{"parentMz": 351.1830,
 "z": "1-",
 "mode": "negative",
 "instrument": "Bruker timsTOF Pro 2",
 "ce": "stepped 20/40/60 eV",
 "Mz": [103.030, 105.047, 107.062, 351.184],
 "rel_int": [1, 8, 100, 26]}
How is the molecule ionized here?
[M-H]-
Molecular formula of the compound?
C20H24N4O2
Assign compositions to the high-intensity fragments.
107.062 C6H7N2-, 105.047 C6H5N2-
Annotated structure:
Cc1ccc(C(=O)N2CCC(NC(=O)C(C)c3cncnc3)CC2)cc1
